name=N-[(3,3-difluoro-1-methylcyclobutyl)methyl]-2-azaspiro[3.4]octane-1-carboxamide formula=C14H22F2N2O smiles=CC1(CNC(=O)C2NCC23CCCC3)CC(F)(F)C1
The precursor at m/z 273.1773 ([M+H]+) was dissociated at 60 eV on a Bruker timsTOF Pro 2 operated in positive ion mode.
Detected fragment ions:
mass_to_charge:67.0548 rel_int:9
mass_to_charge:77.0392 rel_int:100
mass_to_charge:79.0548 rel_int:94
mass_to_charge:80.0502 rel_int:8
mass_to_charge:81.0575 rel_int:5
mass_to_charge:81.0705 rel_int:31
mass_to_charge:82.0657 rel_int:9
mass_to_charge:91.0547 rel_int:11
mass_to_charge:93.0703 rel_int:11
mass_to_charge:94.0653 rel_int:11
mass_to_charge:95.0736 rel_int:9
mass_to_charge:95.0857 rel_int:17
mass_to_charge:99.0608 rel_int:5
mass_to_charge:108.0808 rel_int:6
mass_to_charge:109.0654 rel_int:14
mass_to_charge:110.0969 rel_int:48
